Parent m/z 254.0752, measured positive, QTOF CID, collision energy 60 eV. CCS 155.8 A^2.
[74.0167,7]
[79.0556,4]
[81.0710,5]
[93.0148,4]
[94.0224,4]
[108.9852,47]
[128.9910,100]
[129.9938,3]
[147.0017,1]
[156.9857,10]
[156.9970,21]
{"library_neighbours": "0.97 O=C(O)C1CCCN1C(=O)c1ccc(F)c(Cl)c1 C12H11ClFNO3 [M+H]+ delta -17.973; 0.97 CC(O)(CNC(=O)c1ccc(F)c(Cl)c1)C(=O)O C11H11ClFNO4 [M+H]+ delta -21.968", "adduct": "[M+H-H2O]+", "neutral_mass": "271.0775", "formula": "C13H15ClFNO2", "fragments": "156.9857 C7H3ClFO+, 128.9910 C6H3ClF+, 94.0224 C6H3F+, 93.0148 C6H2F+, 81.0710 C6H9+", "smiles": "C1(O)(CNC(=O)c2ccc(Cl)c(F)c2)CCCC1"}
